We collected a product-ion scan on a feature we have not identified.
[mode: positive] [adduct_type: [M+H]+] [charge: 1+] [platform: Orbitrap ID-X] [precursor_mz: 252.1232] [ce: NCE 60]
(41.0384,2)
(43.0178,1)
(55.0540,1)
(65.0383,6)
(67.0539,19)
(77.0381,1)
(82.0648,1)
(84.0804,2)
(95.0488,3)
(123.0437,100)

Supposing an [M+H]+ ion, M works out to 252.1232 - 1.0073 = 251.1159 Da.
Tolerance 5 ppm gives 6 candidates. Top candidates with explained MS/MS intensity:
C13H17NO4 +0.7 ppm, 100%
C11H19F2NOS +1.5 ppm, 25%
C10H18FNO5 -3.9 ppm, 18%
C14H13N5 -4.7 ppm, 23%
C7H18N5O3P +4.8 ppm, 25%
Top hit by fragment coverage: C13H17NO4 [+0.7 ppm, RDBE 6]
Annotated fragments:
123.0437 C7H7O2+, loss of C6H11NO2
67.0539 C5H7+, loss of C8H11NO4
65.0383 C5H5+, loss of C8H13NO4
ID: Cc1cc(C)c(C(=O)N2CCC(C)(C(=O)O)C2)o1  FORMULA: C13H17NO4
